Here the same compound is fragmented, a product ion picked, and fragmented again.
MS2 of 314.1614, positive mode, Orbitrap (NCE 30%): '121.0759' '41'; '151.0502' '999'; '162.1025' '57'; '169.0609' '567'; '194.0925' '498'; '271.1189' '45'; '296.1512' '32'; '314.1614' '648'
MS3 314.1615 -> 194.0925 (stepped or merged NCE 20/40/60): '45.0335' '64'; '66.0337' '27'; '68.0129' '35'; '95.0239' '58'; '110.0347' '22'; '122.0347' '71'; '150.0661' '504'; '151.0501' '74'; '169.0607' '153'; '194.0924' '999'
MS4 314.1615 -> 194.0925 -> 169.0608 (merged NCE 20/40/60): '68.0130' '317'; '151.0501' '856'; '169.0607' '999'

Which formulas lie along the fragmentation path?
C16H20N5O2+ -(C7H8N2)-> C9H12N3O2+
By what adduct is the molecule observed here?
[M+H]+
Composition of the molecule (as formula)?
C16H19N5O2
Propose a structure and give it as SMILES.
C1CN(c2ccccn2)CCN1C(=O)c1cc2n(n1)CCCO2
